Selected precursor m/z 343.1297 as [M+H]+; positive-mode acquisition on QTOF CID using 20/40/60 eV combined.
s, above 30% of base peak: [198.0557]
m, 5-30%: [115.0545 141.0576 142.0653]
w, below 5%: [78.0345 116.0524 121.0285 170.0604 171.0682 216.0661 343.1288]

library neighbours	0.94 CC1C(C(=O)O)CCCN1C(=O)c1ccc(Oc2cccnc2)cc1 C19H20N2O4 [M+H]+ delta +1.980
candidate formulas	C19H22N2S2 (-0.1 ppm), C18H18N2O5 (+2.5 ppm), C10H19F5N2O5 (+3.0 ppm), C8H17ClF2N10O (-5.6 ppm); 74 CHNOPSFCl formulas within 10 ppm
formula	C18H18N2O5
fragments	198.0557 C12H8NO2+; 142.0653 C10H8N+; 141.0576 C10H7N+
smiles	c1cncc(Oc2ccc(C(=O)N3CCOCC3CC(=O)O)cc2)c1
name	2-{4-[4-(pyridin-3-yloxy)benzoyl]morpholin-3-yl}acetic acid
